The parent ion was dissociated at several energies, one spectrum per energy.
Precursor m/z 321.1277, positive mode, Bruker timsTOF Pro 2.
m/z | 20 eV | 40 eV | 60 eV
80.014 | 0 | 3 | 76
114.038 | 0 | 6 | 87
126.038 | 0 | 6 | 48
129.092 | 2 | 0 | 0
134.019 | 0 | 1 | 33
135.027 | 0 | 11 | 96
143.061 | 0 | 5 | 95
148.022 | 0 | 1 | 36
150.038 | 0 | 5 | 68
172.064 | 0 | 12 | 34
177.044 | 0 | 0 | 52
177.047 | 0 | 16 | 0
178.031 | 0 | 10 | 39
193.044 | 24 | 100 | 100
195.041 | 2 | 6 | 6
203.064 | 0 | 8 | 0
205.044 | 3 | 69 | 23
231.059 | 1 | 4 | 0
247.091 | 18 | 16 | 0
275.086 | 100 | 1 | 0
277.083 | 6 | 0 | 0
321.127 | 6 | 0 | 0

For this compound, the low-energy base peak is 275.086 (C14H15N2O2S+) and the high-energy base peak is 193.044 (C9H9N2OS+).
ADDUCT	[M+H]+
FRAGMENTS	275.086 C14H15N2O2S+; 247.091 C13H15N2OS+; 205.044 C10H9N2OS+; 193.044 C9H9N2OS+; 177.047 C9H9N2S+; 80.014 C4H2NO+
FORMULA	C16H20N2O3S
SMILES	CCOC(=O)CCCCn1nc(-c2ccc(C)s2)ccc1=O
